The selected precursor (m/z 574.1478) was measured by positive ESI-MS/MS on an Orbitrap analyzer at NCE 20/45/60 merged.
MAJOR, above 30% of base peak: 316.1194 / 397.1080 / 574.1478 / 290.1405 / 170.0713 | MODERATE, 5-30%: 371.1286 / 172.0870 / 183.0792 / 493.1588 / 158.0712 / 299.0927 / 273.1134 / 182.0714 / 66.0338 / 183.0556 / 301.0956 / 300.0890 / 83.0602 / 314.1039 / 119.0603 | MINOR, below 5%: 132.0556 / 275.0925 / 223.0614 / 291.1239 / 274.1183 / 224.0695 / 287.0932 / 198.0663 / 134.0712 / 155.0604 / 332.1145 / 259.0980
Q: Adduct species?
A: [M+H]+
Q: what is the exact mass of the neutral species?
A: 573.1406
Q: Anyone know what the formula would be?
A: C25H22F3N7O4S
Q: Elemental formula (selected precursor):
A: C25H23F3N7O4S+
Q: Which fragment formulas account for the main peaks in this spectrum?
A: 493.1588 C25H20F3N6O2+, 316.1194 C18H14N5O+, 299.0927 C18H11N4O+, 273.1134 C17H13N4+, 182.0714 C11H8N3+, 172.0870 C10H10N3+, 170.0713 C10H8N3+, 119.0603 C7H7N2+
Q: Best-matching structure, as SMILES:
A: CN(c1ccc(NC(=O)Nc2ccc(OC(F)(F)F)cc2)cc1)c1ccnc(Nc2cccc(S(N)(=O)=O)c2)n1
